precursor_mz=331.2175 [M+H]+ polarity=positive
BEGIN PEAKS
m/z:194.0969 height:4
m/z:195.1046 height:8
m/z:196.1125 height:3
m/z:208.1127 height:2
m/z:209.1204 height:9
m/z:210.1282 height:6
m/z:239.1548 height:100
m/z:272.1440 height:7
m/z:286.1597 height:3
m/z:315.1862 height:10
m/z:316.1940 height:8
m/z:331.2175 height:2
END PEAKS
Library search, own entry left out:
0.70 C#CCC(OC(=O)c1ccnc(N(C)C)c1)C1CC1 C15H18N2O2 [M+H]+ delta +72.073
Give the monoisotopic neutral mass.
330.2096
Candidate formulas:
C10H25F3N8O (-0.4 ppm), C20H27FN2O (-1.6 ppm), C23H26N2 (+1.9 ppm), C15H27F5N2 (+2.4 ppm), C15H30N4O2S (+3.9 ppm); 8 CHNOPSFCl formulas within 5 ppm
Molecular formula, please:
C23H26N2
Write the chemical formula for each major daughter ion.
316.1940 C22H24N2+; 315.1862 C22H23N2+; 239.1548 C16H19N2+; 209.1204 C15H15N+; 195.1046 C14H13N+
Can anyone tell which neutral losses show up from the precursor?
CH3 (a methyl radical) to 316.1940
Double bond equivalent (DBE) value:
12
Chemotaxonomic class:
Triphenyl compounds
Does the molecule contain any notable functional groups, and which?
aniline nitrogen, benzene ring
Chemical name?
Leucomalachite green
Predicted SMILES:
c1(C(c2ccccc2)c2ccc(N(C)C)cc2)ccc(N(C)C)cc1
Which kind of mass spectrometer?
Orbitrap ID-X
Energy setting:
NCE 45%
